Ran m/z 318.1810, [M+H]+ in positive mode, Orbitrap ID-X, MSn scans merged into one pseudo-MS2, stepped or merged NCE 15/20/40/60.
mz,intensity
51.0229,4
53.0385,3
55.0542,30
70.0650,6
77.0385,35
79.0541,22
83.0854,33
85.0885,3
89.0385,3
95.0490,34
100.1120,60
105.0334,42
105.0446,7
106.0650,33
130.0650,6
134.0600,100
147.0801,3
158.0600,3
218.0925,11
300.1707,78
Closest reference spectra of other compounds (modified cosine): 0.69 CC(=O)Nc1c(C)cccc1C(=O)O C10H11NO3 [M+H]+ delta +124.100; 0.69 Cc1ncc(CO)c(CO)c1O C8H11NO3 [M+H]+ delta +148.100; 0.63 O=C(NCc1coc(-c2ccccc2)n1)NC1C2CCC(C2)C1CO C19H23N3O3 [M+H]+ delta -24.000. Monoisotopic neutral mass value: 317.1739. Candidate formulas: C17H23N3O3 (-0.7 ppm), C12H23F4N3O2 (+3.4 ppm), C17H26ClF2N (+4.9 ppm); 14 CHNOPSFCl formulas within 5 ppm. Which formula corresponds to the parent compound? C17H23N3O3. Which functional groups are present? alcohol; urea; benzene ring. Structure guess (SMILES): Cc1noc(-c2ccccc2)c1NC(=O)NC(C)(C)C(C)(C)O.
